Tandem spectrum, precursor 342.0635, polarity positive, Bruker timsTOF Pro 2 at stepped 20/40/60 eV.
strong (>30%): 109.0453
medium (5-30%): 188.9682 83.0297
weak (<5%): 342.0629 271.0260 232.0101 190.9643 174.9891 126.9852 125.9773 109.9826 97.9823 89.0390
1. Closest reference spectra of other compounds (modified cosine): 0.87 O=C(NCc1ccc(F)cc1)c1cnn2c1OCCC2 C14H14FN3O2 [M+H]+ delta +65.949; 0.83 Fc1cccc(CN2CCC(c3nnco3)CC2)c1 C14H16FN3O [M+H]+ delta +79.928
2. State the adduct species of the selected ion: [M+H]+
3. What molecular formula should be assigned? C15H16FNO3S2
4. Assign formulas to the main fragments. 188.9682 C6H5O3S2+, 109.0453 C7H6F+
5. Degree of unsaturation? 8
6. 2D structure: O=S(C)(=O)c1ccsc1C(=O)N(CC)Cc1cccc(F)c1
